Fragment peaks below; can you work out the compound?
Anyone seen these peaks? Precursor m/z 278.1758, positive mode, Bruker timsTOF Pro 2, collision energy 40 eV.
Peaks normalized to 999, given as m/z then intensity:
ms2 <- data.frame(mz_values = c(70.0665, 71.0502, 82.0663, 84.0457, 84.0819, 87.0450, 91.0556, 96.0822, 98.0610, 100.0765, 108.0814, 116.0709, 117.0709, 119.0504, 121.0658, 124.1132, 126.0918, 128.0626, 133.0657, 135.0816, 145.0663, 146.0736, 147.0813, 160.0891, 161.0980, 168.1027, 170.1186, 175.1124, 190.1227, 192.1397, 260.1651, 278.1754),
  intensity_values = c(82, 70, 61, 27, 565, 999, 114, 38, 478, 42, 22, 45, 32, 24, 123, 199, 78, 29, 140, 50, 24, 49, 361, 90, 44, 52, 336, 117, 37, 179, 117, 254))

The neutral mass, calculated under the [M+H]+ assumption, is 278.1758 - 1.0073 = 277.1685 Da.
9 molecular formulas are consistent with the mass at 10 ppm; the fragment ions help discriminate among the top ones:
C13H24FNO4 -1.5 ppm, 72%
C16H23NO3 +2.6 ppm, 100%
C10H24N5O2P +6.4 ppm, 81%
C9H20FN7O2 +8.2 ppm, 92%
C13H27NO3S -9.5 ppm, 65%
C16H23NO3 accounts for the largest share of fragment intensity and is selected (+2.6 ppm, RDBE 6).
Fragment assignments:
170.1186 C9H16NO2+, loss of C7H8O
147.0813 C10H11O+, loss of C6H13NO2
98.0610 C5H8NO+, loss of C11H16O2
87.0450 C4H7O2+, loss of C12H17NO
84.0819 C5H10N+, loss of C11H14O3; tetrahydropyridinium (piperidine type)
Verdict: COc1ccc(C2CCN(CCCC(=O)O)CC2)cc1 (formula C16H23NO3).
